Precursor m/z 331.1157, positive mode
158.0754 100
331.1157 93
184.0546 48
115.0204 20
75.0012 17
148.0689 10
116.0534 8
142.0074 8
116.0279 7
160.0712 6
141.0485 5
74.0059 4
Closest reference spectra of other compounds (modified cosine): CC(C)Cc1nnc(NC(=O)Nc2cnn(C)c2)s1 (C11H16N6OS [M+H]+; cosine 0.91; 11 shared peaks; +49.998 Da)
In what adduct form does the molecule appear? [M+H]+
Candidate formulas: C12H16F2N6OS (+3.0 ppm), C12H11FN10O (-5.2 ppm), C9H23ClN6OS2 (+6.3 ppm); 72 CHNOPSFCl formulas within 10 ppm
Anyone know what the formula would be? C12H16F2N6OS
Exercise: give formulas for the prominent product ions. 184.0546 C7H10N3OS+, 148.0689 C5H8F2N3+, 142.0074 C4H4N3OS+, 141.0485 C6H9N2S+, 116.0279 C3H6N3S+
Proposed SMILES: CC(C)Cc1nnc(NC(=O)Nc2cnn(CC(F)F)c2)s1
Instrument: Bruker timsTOF Pro 2
CE: stepped 20/40/60 eV
Collision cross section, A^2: 178.6
